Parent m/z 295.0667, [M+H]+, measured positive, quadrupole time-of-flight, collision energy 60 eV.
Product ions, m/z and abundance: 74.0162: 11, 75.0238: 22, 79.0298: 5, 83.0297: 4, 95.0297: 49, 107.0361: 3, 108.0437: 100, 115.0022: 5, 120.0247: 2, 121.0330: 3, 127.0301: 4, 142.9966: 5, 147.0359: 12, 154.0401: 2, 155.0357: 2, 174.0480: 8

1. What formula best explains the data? C12H11FN4O2S
2. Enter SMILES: c1cccc(F)c1S(=O)(=O)Nc1c(C#N)cnn1CC
